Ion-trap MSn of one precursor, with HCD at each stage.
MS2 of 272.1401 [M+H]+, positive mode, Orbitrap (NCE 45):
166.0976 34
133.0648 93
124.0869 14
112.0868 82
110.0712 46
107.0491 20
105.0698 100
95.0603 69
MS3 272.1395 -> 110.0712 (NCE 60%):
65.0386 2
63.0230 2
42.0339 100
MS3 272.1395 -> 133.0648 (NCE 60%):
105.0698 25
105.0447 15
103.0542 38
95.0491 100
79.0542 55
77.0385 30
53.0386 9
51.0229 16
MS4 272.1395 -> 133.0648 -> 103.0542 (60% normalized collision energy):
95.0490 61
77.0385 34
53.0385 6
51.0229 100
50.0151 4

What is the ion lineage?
C15H18N3O2+ -(C10H10O2)-> C5H8N3+
C15H18N3O2+ -(C6H9N3O)-> C9H9O+ -(CH2O)-> C8H7+
formula	C15H17N3O2
smiles	Cc1n[nH]c(C)c1NC(=O)C1COc2ccccc2C1
